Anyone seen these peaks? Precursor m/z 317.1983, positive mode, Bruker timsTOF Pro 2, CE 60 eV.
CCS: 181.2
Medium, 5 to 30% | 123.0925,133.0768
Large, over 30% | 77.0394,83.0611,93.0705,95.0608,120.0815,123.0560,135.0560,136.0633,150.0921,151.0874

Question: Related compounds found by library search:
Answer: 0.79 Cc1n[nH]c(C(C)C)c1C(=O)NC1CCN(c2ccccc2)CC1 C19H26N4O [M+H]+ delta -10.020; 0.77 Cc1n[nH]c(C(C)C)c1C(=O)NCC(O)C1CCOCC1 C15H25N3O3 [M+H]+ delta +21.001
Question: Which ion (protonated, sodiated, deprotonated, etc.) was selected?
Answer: [M+H]+
Question: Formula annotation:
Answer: C17H24N4O2
Question: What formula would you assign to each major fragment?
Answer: 151.0874 C8H11N2O+; 123.0560 C6H7N2O+; 120.0815 C8H10N+
Question: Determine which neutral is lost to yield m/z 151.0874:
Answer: C9H14N2O
Question: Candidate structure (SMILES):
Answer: COc1c(C)cnc(CNC(=O)c2c(C)n[nH]c2C(C)C)c1C
Question: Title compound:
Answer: N-[(4-methoxy-3,5-dimethylpyridin-2-yl)methyl]-3-methyl-5-(propan-2-yl)-1H-pyrazole-4-carboxamide
